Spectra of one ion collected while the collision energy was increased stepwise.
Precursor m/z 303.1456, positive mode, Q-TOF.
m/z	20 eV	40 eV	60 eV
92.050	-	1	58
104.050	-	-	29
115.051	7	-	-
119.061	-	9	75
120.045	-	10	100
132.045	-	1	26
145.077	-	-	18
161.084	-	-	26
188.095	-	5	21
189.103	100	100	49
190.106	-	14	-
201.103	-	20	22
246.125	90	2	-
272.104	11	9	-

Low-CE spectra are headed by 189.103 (C11H13N2O+); high-CE spectra are headed by 120.045 (C7H6NO+).
- What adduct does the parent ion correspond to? [M+H]+
- Predicted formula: C15H18N4O3
- Compound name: N-[4-(4,5-dimethyl-1,3-oxazol-2-yl)phenyl]-2-[(methylcarbamoyl)amino]acetamide
- Compound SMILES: CNC(=O)NCC(=O)Nc1ccc(-c2nc(C)c(C)o2)cc1
